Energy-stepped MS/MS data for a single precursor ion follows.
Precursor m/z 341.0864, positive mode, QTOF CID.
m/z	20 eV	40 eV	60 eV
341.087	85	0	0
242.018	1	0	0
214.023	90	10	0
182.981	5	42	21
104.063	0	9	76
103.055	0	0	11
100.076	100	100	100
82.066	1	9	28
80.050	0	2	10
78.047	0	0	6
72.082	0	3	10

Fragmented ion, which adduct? [M+H]+. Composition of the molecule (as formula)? C15H21BrN2O2. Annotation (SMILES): CC1OCCNC1C(=O)N(C)CCc1ccc(Br)cc1.
